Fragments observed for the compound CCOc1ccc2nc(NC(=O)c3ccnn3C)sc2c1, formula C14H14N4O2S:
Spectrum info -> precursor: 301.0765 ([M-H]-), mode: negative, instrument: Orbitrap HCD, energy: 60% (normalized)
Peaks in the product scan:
+++, 30-100%: 272.0361, 190.9910, 162.9962, 120.9984 | ++, 5-30%: 228.0226, 174.9962, 164.9880, 148.9932, 135.9855, 57.9751 | +, 0-5%: 271.0282, 202.0197, 201.0116, 164.0041, 150.0010, 41.9980
